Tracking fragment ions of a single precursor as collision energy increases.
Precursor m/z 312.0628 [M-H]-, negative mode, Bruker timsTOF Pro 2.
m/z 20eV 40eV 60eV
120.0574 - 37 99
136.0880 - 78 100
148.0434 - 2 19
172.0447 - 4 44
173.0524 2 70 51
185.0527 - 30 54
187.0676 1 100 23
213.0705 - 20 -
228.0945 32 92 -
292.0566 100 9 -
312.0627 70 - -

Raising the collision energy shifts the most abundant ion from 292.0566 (C13H11FN3O2S-) to 136.0880 (C7H10N3-).
FRAGMENTS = 292.0566 C13H11FN3O2S-, 136.0880 C7H10N3-
FORMULA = C13H13F2N3O2S
NAME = N-(6-ethyl-2-methylpyrimidin-4-yl)-2,4-difluorobenzene-1-sulfonamide
SMILES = CCc1cc(NS(=O)(=O)c2ccc(F)cc2F)nc(C)n1
